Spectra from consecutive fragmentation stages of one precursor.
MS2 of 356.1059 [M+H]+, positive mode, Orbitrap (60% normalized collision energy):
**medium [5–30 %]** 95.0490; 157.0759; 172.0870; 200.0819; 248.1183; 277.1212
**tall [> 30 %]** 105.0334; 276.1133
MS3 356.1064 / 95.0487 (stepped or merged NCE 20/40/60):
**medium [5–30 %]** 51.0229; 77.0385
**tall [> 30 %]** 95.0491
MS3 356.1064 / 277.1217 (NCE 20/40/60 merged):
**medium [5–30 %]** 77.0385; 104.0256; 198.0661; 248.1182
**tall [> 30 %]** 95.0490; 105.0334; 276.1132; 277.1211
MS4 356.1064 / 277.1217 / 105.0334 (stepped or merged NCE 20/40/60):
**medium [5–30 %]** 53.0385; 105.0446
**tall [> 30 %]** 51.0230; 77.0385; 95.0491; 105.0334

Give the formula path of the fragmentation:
C18H18N3O3S+, minus CH3O2S gives C17H15N3O+, minus C10H10N3 gives C7H5O+
FORMULA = C18H17N3O3S
SMILES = Cn1ccnc1-c1cccc(NC(=O)c2ccc(S(C)(=O)=O)cc2)c1
